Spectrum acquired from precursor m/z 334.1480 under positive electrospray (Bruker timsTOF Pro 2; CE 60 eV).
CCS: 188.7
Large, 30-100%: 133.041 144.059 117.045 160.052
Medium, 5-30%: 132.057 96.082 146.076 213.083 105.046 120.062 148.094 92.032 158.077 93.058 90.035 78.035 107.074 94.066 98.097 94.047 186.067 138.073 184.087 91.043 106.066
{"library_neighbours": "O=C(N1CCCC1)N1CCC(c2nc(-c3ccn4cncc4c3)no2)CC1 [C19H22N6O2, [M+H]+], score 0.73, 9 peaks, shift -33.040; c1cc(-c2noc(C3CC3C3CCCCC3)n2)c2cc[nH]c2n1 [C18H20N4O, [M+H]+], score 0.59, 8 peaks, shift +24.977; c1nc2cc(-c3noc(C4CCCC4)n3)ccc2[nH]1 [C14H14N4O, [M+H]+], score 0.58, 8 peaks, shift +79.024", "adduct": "[M+H]+", "neutral_mass": "333.1401", "candidate_formulas": "C16H17F2N5O (+1.8 ppm), C14H22F2N3O2P (-3.1 ppm), C19H16FN5 (+5.3 ppm); 46 CHNOPSFCl formulas within 10 ppm", "formula": "C16H17F2N5O", "rdbe": "10", "smiles": "c12cncn1ccc(-c1noc(C3CCN(CC(F)F)CC3)n1)c2"}
